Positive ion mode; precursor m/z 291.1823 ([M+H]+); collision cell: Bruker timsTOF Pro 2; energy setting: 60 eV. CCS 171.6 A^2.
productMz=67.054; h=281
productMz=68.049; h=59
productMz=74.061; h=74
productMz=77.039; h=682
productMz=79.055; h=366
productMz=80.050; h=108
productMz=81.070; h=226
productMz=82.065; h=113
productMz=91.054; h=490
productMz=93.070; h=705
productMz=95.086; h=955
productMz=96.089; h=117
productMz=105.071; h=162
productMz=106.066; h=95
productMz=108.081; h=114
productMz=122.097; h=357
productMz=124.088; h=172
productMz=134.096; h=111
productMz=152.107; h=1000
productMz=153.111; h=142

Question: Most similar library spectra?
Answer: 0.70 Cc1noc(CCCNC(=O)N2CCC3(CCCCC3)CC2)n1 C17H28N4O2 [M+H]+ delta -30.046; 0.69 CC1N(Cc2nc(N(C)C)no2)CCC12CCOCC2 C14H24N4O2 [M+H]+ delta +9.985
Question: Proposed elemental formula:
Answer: C15H22N4O2
Question: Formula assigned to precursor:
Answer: C15H23N4O2+
Question: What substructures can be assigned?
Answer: amide, tertiary amine, pyrrolidine, pyrazole
Question: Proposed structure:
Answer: Cc1n[nH]c(C)c1NC(=O)CN1CC2C3CCC(O3)C2C1
